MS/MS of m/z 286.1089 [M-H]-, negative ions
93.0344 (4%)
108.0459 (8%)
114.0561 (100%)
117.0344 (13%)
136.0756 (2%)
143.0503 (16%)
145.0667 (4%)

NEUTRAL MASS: 287.1158
FORMULA: C16H17NO4
FRAGMENTS: 143.0503 C10H7O-, 117.0344 C8H5O-, 114.0561 C5H8NO2-
SMILES: O=C(O)C1CCCN1C(=O)CCc1cc2ccccc2o1
INSTRUMENT: Bruker timsTOF Pro 2
COLLISION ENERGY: 60 eV
CCS: 172.7
